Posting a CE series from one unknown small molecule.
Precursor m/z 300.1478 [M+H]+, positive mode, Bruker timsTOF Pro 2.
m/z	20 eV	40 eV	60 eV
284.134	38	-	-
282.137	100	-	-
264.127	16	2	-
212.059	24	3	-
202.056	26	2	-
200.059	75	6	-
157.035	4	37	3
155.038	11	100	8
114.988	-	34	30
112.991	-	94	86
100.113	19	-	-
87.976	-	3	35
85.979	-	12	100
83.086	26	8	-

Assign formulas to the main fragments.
282.137 C14H21ClN3O+; 264.127 C14H19ClN3+; 212.059 C9H11ClN3O+; 200.059 C8H11ClN3O+; 155.038 C7H8ClN2+; 112.991 C4H2ClN2+; 100.113 C6H14N+; 83.086 C6H11+
Best-fit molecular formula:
C14H22ClN3O2
State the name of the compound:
5-chloro-N-(2-hydroxy-4-methylpentyl)-2-(propan-2-yl)pyrimidine-4-carboxamide
Can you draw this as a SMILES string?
CC(C)CC(O)CNC(=O)c1nc(C(C)C)ncc1Cl
